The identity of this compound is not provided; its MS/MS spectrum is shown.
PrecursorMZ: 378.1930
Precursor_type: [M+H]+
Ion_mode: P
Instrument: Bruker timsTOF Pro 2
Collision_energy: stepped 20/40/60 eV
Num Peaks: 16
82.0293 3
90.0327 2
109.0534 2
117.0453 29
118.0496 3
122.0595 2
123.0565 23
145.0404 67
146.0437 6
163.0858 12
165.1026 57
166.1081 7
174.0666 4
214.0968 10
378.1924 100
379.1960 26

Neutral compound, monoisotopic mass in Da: 377.1852. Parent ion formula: C21H24N5O2+. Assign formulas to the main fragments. 214.0968 C12H12N3O+, 174.0666 C9H8N3O+, 165.1026 C9H13N2O+, 163.0858 C9H11N2O+, 145.0404 C8H5N2O+, 123.0565 C6H7N2O+, 117.0453 C7H5N2+. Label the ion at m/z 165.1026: C9H13N2O+. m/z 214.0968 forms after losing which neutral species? C9H12N2O. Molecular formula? C21H23N5O2. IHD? 13. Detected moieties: amide, aniline nitrogen, pyridine, pyrrolidine, imidazole. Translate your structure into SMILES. O(c1cccnc1N1CCCC1)C1CCN(C(=O)c2ccn3cncc3c2)C1.
